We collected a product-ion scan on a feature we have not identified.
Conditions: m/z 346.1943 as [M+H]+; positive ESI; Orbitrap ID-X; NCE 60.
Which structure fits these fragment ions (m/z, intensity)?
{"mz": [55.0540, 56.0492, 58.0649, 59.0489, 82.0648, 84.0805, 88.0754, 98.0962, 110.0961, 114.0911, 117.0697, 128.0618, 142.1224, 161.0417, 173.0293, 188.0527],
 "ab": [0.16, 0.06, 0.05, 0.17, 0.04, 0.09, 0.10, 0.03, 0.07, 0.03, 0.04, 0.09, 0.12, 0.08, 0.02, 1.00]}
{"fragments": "188.0527 C11H10NS+, 59.0489 C3H7O+, 55.0540 C4H7+", "formula": "C19H27N3OS", "smiles": "COCCN1CCC(NCc2ccc(-c3scnc3C)cc2)CC1"}
